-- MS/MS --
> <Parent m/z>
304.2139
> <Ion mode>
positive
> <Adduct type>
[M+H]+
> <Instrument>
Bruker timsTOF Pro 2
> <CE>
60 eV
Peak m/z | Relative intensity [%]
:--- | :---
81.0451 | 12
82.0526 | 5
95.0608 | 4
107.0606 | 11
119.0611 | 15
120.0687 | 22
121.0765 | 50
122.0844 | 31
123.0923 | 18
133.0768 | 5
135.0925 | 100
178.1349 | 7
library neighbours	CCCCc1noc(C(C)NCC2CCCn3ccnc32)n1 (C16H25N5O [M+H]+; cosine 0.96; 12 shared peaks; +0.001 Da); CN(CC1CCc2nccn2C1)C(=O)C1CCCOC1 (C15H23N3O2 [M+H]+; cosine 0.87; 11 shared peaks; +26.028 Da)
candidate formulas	C13H26FN5O2 (-1.4 ppm), C16H25N5O (+2.4 ppm), C11H25F4N5 (+6.6 ppm); 8 CHNOPSFCl formulas within 10 ppm
formula	C16H25N5O
fragments	135.0925 C8H11N2+; 123.0923 C7H11N2+; 122.0844 C7H10N2+; 121.0765 C7H9N2+; 120.0687 C7H8N2+; 119.0611 C7H7N2+; 107.0606 C6H7N2+; 81.0451 C4H5N2+
smiles	CC(NCC1CCCn2ccnc21)c1nc(C(C)(C)C)no1
